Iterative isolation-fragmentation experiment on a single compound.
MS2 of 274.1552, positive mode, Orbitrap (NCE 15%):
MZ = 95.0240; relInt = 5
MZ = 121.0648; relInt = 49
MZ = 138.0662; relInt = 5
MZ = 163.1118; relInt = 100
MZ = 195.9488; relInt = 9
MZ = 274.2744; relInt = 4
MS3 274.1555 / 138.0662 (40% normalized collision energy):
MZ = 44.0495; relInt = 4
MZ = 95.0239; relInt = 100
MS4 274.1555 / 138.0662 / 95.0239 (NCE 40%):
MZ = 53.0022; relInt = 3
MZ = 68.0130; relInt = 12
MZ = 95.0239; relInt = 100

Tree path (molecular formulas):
C15H20N3O2+, minus C9H12O gives C6H8N3O+, minus C2H5N gives C4H3N2O+
Adduct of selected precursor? [M+H]+
Which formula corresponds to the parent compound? C15H19N3O2
What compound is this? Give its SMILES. CC(C)Oc1ccc(C(C)NC(=O)c2cn[nH]c2)cc1
